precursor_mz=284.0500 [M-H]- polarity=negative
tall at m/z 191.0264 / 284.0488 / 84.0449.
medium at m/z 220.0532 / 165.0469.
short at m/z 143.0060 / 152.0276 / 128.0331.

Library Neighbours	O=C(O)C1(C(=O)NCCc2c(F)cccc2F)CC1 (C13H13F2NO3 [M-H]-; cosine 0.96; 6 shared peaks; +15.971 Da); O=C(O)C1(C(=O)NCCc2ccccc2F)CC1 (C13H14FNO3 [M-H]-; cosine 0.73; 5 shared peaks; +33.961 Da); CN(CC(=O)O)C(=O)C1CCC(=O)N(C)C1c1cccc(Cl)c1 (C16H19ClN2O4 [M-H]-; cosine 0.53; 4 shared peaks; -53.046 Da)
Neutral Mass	285.0568
Candidate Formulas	C13H13ClFNO3 (+1.7 ppm), C11H12FN3O3S (-3.7 ppm), C19H8FNO (-6.0 ppm), C6H16ClN7S2 (-8.5 ppm); 40 CHNOPSFCl formulas within 10 ppm
Formula	C13H13ClFNO3
Fragments	220.0532 C12H11ClNO-; 84.0449 C4H6NO-
Smiles	O=C(O)C1(C(=O)NCCc2c(F)cccc2Cl)CC1
Instrument	Bruker timsTOF Pro 2
Collision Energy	20 eV
Ccs	165.2
